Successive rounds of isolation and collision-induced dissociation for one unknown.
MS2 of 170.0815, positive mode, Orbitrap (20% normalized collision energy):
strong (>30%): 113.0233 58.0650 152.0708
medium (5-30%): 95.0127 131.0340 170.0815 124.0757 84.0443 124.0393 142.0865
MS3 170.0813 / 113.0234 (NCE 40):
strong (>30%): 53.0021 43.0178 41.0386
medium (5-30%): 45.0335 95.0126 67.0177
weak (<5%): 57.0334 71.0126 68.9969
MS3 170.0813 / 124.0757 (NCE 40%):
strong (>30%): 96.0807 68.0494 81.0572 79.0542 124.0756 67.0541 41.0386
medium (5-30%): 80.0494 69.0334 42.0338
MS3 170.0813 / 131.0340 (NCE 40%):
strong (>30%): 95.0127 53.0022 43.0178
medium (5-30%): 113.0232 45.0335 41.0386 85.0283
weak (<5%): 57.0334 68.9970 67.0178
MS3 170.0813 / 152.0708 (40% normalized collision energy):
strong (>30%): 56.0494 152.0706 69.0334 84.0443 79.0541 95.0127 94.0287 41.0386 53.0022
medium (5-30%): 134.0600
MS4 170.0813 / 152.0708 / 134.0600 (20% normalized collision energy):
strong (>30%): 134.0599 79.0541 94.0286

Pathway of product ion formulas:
C8H12NO3+, minus C3H7N gives C5H5O3+
C8H12NO3+, minus CH2O2 gives C7H10NO+
C8H12NO3+, minus H2O gives C8H10NO2+, minus H2O gives C8H8NO+
ADDUCT	[M+H]+
FORMULA	C8H11NO3
SMILES	O=C(O)C1(C(=O)NC2CC2)CC1
